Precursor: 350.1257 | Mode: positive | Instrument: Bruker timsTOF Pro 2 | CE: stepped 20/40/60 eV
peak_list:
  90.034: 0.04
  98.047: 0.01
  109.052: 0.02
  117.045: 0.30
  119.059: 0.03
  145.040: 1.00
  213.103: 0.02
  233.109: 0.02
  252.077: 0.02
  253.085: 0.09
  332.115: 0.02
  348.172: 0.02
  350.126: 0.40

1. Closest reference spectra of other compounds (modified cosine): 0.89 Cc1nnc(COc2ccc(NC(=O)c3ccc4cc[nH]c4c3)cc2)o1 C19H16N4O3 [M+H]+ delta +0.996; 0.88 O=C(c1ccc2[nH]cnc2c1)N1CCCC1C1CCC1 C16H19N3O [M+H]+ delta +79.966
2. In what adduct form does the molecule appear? [M+H]+
3. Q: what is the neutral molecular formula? C18H15N5O3
4. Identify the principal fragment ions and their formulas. 145.040 C8H5N2O+; 117.045 C7H5N2+; 90.034 C6H4N+
5. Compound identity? N-{4-[(5-methyl-1,3,4-oxadiazol-2-yl)methoxy]phenyl}-1H-1,3-benzodiazole-5-carboxamide
6. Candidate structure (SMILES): C(=O)(Nc1ccc(OCc2nnc(C)o2)cc1)c1ccc2[nH]cnc2c1
